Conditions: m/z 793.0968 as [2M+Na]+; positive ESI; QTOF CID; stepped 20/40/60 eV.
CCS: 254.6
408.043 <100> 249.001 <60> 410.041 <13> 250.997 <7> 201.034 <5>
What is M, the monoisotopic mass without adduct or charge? 385.0530. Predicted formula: C16H14F3N3OS2. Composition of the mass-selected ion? C32H28F6N6NaO2S4+. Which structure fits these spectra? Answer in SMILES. Cn1cc(-c2nc(CS(=O)Cc3ccc(C(F)(F)F)cc3)cs2)cn1.
